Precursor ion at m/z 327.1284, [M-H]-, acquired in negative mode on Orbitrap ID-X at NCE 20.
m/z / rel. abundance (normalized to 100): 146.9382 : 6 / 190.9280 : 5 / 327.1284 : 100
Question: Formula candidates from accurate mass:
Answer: C17H20N4OS (-0.3 ppm), C16H24O5S (+3.8 ppm), C14H21FN4O2S (-3.8 ppm), C19H21ClN2O (+4.4 ppm), C10H17FN10S (+4.4 ppm); 24 CHNOPSFCl formulas within 5 ppm
Question: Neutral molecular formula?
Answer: C17H20N4OS
